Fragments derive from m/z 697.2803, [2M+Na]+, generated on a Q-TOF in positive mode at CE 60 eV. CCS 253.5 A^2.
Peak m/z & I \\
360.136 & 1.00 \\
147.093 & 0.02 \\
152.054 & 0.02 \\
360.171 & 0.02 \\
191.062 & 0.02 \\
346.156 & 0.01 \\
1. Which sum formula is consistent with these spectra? C16H23N3O3S
2. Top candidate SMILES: COC(=O)N1CCCC(C(=O)NC(c2ncc(C)s2)C2CC2)C1
